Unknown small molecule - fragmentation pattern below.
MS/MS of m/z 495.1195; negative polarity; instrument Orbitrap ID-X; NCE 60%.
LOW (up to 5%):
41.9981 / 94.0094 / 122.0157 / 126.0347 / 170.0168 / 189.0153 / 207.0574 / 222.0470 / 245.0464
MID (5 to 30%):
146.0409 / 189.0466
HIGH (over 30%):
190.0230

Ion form [M-H]-; neutral M computed as 495.1195 + 1.0073 = 496.1268.
Taking C24H16F4N6O2 from the 235 candidates at 5 ppm (-0.6 ppm error, RDBE 18).
Annotated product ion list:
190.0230 C6H3F3N3O-, loss of C18H12FN3O
189.0466 C10H6FN2O-, loss of C14H9F3N4O
146.0409 C9H5FN-, loss of C15H10F3N5O2
Here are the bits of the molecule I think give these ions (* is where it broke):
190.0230 *C(=O)Nc1c(C(F)(F)F)nn(*)c1C
189.0466 *c1cc(C(N)=O)nc2cc(F)ccc12
146.0409 *c1cc(*)c2ccc(F)cc2n1
Hence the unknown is Cc1c(NC(=O)c2cc(C(N)=O)nc3cc(F)ccc23)c(C(F)(F)F)nn1Cc1ccc(C#N)cc1, corresponding to C24H16F4N6O2.
